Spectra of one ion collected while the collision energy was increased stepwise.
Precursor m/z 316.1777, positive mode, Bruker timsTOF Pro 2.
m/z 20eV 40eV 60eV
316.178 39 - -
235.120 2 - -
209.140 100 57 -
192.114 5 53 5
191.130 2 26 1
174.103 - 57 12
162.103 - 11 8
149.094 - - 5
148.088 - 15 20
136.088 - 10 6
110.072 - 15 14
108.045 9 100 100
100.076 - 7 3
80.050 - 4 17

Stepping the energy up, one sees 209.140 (C10H17N4O+) lose its lead to 108.045 (C6H6NO+).
Adduct: [M+H]+. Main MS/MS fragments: 209.140 C10H17N4O+, 192.114 C10H14N3O+, 191.130 C10H15N4+, 174.103 C10H12N3+, 162.103 C9H12N3+, 148.088 C8H10N3+, 136.088 C7H10N3+, 110.072 C5H8N3+. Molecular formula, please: C16H21N5O2. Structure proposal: C1CC(CNC(=O)c2c[nH]cc2C)OC1c1nc(C2CC2)n[nH]1.
